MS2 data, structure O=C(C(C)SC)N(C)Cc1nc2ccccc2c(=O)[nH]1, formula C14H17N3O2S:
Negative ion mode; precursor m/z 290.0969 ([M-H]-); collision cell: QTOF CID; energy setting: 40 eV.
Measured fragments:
145.040 <32>; 158.049 <11>; 159.056 <3>; 186.067 <9>; 188.083 <100>
CCS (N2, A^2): 168.7
